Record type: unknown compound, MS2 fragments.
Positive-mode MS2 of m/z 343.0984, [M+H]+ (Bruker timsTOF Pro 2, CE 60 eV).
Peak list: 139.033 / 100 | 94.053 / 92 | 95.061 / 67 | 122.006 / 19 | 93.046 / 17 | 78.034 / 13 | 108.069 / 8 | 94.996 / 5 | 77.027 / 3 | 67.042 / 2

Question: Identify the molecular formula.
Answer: C15H14N6O2S
Question: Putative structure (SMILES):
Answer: Nc1cc(CSc2nnnn2-c2ccc3c(c2)OCCO3)ccn1
Question: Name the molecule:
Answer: 4-({[1-(2,3-dihydro-1,4-benzodioxin-6-yl)-1H-1,2,3,4-tetrazol-5-yl]sulfanyl}methyl)pyridin-2-amine
